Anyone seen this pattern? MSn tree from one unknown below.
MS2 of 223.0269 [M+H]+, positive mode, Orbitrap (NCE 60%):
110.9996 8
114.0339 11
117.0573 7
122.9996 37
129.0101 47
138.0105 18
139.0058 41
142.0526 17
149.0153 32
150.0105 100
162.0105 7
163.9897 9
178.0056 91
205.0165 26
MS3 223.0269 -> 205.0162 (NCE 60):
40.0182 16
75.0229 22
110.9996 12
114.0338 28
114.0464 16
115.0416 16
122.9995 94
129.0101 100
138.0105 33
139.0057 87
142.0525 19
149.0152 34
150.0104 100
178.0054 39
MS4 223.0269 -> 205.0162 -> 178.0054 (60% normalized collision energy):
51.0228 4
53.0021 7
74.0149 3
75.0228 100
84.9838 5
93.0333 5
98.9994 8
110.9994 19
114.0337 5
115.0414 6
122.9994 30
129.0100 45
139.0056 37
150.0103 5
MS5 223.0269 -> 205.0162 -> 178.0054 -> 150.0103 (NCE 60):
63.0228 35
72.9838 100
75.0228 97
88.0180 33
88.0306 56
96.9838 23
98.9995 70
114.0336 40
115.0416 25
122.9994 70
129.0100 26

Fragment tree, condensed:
C10H8ClN2O2+ -(H2O)-> C10H6ClN2O+ -(CHN)-> C9H5ClNO+ -(CO)-> C8H5ClN+
Question: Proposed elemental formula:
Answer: C10H7ClN2O2
Question: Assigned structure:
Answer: O=C(O)c1cn[nH]c1-c1cccc(Cl)c1
Question: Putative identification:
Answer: 5-(3-chlorophenyl)-1H-pyrazole-4-carboxylic acid
